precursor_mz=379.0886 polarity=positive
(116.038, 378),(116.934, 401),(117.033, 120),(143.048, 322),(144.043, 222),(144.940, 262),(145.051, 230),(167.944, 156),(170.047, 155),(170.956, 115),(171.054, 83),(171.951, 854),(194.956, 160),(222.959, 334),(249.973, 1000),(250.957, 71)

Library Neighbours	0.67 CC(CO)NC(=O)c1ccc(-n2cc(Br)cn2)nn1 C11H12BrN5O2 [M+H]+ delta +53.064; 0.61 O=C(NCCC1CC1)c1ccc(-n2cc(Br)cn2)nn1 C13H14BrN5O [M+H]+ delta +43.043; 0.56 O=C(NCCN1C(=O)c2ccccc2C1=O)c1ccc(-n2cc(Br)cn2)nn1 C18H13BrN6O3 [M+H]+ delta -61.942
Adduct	[M+H]+
Neutral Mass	378.0804
Formula	C15H19BrN6O
Fragments	249.973 C8H5BrN5+, 171.054 C10H7N2O+, 170.047 C8H4N5+, 145.051 C7H5N4+, 144.940 C3H2BrN2+
Groups	amide, tertiary amine, piperazine, pyrazole, aryl bromide
Smiles	CC1CN(C)CC(C)N1C(=O)c1ccc(-n2cc(Br)cn2)nn1
Instrument	Bruker timsTOF Pro 2
Collision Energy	60 eV
Ccs	184.1
